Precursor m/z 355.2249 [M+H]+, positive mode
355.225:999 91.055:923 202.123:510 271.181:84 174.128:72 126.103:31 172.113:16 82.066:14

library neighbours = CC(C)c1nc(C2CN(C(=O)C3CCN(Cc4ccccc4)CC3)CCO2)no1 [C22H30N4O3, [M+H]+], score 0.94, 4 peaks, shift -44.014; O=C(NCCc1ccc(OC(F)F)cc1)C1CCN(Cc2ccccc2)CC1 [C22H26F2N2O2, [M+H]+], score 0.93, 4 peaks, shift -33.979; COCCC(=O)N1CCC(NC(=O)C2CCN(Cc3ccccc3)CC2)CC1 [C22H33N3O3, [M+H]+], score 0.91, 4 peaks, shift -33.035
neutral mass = 354.2168
formula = C19H26N6O
precursor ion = C19H27N6O+
fragments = 271.181 C17H23N2O+; 202.123 C13H16NO+; 174.128 C12H16N+; 91.055 C7H7+
diagnostic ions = 91.055 = benzyl/tropylium
groups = amide; primary amine; tertiary amine; benzene ring; piperidine; pyrrolidine
smiles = c1cnnn1C1CN(C(=O)C2CCN(Cc3ccccc3)CC2)CC1N
instrument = Bruker timsTOF Pro 2
collision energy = stepped 20/40/60 eV
ccs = 181.7
